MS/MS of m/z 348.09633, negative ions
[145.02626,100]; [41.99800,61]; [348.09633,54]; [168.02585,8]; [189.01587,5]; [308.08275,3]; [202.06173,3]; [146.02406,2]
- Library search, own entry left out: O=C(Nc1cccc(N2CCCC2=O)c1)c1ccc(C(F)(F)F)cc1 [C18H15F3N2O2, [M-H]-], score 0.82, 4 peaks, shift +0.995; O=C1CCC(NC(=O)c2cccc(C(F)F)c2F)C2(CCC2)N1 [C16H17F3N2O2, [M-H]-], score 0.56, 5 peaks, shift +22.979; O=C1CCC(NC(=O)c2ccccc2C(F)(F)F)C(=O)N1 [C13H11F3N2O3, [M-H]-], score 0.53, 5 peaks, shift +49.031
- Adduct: [M-H]-
- What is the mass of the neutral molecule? 349.1038
- Composition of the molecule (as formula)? C17H14F3N3O2
- Which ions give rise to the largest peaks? 308.08275 C17H11FN3O2-; 202.06173 C10H8N3O2-; 145.02626 C7H4F3-; 41.99800 CNO-
- Best-matching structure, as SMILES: Cn1nccc1-c1ccc(CNC(=O)c2ccccc2C(F)(F)F)o1
- Instrument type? Orbitrap ID-X
- Collision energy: merged NCE 20/30/60
